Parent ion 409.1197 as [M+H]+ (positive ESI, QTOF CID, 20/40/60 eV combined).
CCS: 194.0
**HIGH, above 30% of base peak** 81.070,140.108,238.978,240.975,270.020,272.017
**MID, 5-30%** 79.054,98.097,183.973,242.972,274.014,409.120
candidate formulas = C19H22Cl2N4O2 (+1.1 ppm), C14H28Cl2FN2O4P (-5.8 ppm), C20H25ClN2OS2 (+6.7 ppm), C18H27F2O2PS2 (-8.3 ppm), C12H21N6O8P (-8.4 ppm); 209 CHNOPSFCl formulas within 10 ppm
formula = C19H22Cl2N4O2
fragments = 270.020 C11H10Cl2N3O+; 238.978 C10H5Cl2N2O+; 140.108 C8H14NO+
groups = amide, benzene ring, imidazole, aryl chloride
name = 1-(3,4-dichlorophenyl)-N-(4-acetamidocyclohexyl)-N-methyl-1H-imidazole-4-carboxamide
smiles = Clc1ccc(-n2cnc(C(=O)N(C)C3CCC(NC(C)=O)CC3)c2)cc1Cl
